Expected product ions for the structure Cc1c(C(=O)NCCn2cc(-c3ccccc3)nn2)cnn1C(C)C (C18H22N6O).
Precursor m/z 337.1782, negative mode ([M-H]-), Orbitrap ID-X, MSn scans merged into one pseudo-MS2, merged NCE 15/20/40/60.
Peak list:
strong (>30%): 144.0562 [C8H6N3-] 117.0454 [C7H5N2-]
medium (5-30%): 116.0502 89.0393 217.1088 [C11H13N4O-] 41.0142 174.0542 173.0463 337.1767 [C18H21N6O-]
weak (<5%): 41.9982 [CNO-] 193.0412
